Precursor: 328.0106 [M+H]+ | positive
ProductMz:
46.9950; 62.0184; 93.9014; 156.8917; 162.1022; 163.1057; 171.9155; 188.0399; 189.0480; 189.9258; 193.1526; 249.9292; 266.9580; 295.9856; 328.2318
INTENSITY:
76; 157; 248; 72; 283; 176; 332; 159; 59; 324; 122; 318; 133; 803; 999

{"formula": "C12H14BrN3OS", "name": "5-Bromo-N-[2-methoxy-2-(5-methylthiophen-2-yl)ethyl]pyrimidin-2-amine", "smiles": "COC(CNc1ncc(Br)cn1)c1ccc(C)s1", "instrument": "Orbitrap ID-X, MSn scans merged into one pseudo-MS2", "collision_energy": "stepped or merged NCE 20/40/45/60"}
